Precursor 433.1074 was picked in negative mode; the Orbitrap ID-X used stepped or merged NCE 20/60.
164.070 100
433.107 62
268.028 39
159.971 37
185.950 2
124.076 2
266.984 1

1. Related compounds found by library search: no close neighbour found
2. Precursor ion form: [M-H]-
3. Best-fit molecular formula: C22H24Cl2N2O3
4. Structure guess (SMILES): O=C(Nc1ccc(Cl)c(Cl)c1)C1CCC(N2C(=O)C3C4CCC(C4)C3C2=O)CC1
